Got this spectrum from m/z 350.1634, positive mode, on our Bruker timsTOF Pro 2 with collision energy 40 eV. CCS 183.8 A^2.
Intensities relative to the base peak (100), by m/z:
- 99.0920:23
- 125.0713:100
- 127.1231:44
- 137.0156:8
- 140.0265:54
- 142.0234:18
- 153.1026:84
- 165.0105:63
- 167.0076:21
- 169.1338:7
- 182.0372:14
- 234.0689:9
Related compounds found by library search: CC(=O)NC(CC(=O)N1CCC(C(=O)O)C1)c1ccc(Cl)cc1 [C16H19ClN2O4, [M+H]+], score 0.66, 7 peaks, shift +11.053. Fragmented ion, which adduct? [M+H]+. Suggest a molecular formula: C18H24ClN3O2. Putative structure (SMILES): CC(=O)NC(CC(=O)N1CCC(N2CCC2)C1)c1ccc(Cl)cc1.
